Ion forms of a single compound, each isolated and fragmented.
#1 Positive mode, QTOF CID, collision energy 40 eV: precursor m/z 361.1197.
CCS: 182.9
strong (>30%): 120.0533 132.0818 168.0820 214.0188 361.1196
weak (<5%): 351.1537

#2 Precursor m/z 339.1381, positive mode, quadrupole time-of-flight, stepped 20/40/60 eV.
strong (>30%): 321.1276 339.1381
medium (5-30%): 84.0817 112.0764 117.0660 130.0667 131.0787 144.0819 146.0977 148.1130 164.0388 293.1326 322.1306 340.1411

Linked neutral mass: 338.1305 from 361.1197 as [M+Na]+; 338.1308 from 339.1381 as [M+H]+
FORMULA	C16H22N2O4S
FRAGMENTS	from the [M+H]+ precursor, 321.1276 C16H21N2O3S+, 293.1326 C15H21N2O2S+, 146.0977 C10H12N+, 144.0819 C10H10N+, 84.0817 C5H10N+
SMILES	CC1CN(S(=O)(=O)N2CCCC(C(=O)O)C2)Cc2ccccc21
